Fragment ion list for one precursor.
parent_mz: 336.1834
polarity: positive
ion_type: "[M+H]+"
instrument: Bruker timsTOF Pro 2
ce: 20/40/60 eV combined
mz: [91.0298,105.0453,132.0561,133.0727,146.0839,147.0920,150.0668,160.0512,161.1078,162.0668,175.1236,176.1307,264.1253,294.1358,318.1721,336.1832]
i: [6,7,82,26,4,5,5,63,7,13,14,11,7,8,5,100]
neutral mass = 335.1746
precursor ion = C19H22N5O+
fragments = 294.1358 C16H16N5O+, 264.1253 C15H14N5+, 176.1307 C11H16N2+, 175.1236 C11H15N2+, 162.0668 C8H8N3O+, 161.1078 C10H13N2+, 160.0512 C8H6N3O+, 132.0561 C7H6N3+
formula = C19H21N5O
rdbe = 12
groups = amide; aniline nitrogen; benzene ring; pyridine; imidazole
smiles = CC1CCN(C)c2ccccc2N1C(=O)c1ccnc2c1ncn2C
name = 2,5-dimethyl-1-{3-methyl-3H-imidazo[4,5-b]pyridine-7-carbonyl}-2,3,4,5-tetrahydro-1H-1,5-benzodiazepine
